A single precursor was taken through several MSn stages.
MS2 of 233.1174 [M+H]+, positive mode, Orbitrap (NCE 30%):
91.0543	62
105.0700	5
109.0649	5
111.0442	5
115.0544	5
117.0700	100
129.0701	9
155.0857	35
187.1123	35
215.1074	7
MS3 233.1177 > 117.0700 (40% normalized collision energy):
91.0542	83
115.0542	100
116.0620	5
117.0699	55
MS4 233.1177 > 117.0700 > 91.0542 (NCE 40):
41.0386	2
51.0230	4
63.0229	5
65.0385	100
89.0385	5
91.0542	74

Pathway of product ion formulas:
C14H17O3+ -(C5H8O3)-> C9H9+ -(C2H2)-> C7H7+
{"formula": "C14H16O3", "np_class": "Shikimates and Phenylpropanoids / Styrylpyrones", "name": "Dihydrokavain", "smiles": "O1C(=O)C=C(OC)CC1CCc1ccccc1"}
